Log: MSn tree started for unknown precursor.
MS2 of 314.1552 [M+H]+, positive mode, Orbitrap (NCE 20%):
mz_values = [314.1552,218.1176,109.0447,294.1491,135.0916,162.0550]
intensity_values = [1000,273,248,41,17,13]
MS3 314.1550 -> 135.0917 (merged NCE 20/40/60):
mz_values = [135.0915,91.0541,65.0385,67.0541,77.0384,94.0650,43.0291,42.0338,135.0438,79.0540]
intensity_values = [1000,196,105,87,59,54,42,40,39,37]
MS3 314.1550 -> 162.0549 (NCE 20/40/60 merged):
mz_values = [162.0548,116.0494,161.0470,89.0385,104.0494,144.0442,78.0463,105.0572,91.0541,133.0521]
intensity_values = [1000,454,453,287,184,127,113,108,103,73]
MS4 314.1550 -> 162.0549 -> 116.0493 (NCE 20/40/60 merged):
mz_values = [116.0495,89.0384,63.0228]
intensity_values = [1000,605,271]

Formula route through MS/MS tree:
C19H21FNO2+ -(C10H13F)-> C9H8NO2+ -(CH2O2)-> C8H6N+
Formula	C19H20FNO2
Smiles	CCCOc1cccc2c1CCN(Cc1ccc(F)cc1)C2=O
